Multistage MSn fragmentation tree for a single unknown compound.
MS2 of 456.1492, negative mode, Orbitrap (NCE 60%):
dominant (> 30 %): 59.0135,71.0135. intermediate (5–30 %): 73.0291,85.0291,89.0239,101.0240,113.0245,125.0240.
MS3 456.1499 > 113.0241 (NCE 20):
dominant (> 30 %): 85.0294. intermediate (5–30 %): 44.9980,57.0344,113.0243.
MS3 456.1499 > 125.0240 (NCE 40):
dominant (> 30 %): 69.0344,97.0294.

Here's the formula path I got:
C20H26NO11- -(C15H21NO8)-> C5H5O3-
C20H26NO11- -(C14H21NO8)-> C6H5O3-
Adduct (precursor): [M-H]-. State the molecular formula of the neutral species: C20H27NO11. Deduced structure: N#CC(OC1OC(COC2OC(CO)C(O)C(O)C2O)C(O)C(O)C1O)c1ccccc1. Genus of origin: Prunus.
